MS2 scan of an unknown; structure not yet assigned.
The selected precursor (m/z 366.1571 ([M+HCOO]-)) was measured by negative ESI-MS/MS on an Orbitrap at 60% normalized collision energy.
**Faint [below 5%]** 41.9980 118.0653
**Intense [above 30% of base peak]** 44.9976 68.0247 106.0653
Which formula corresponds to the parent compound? C18H19N5O
Translate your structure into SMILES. Cc1cccc(NC(=O)NC(Cn2nccn2)c2ccccc2)c1
